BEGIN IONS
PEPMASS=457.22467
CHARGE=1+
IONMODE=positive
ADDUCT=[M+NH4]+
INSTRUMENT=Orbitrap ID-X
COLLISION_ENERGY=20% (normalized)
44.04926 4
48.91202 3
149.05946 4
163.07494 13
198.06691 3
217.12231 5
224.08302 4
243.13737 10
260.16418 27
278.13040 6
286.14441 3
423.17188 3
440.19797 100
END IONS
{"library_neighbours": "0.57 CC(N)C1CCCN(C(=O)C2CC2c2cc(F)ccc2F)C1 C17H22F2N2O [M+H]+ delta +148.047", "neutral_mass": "439.1907", "candidate_formulas": "C24H26FN3O4 (+0.3 ppm), C24H32ClF2NS (-0.8 ppm), C19H26F5N3O3 (+3.2 ppm); 75 CHNOPSFCl formulas within 5 ppm", "formula": "C24H26FN3O4", "smiles": "CC1c2cc3c(cc2C2(CCCC2)CN1C(=O)Nc1ccc(F)c(C(N)=O)c1)OCCO3"}
